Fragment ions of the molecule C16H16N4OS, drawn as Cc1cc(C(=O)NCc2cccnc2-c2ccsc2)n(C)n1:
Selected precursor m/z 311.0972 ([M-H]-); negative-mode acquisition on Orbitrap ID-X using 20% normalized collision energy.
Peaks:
311.0962 100
215.0275 51
138.0664 14
187.0327 13
95.0608 7
41.9980 7
